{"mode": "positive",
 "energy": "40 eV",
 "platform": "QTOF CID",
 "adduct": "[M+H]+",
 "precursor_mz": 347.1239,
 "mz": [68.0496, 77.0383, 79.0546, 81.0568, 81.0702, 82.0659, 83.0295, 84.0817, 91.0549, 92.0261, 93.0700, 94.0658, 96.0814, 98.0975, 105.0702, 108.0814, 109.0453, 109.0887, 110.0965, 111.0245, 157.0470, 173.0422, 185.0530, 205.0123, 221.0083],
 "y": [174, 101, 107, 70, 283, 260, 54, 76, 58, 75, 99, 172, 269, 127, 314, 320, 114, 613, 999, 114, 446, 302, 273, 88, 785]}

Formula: C15H20F2N2O3S
Groups: secondary amine, sulfonamide, benzene ring, piperidine
Name: N-{6-azaspiro[2.5]octan-1-yl}-4-(2,2-difluoroethoxy)benzene-1-sulfonamide
Smiles: O=S(=O)(NC1CC12CCNCC2)c1ccc(OCC(F)F)cc1
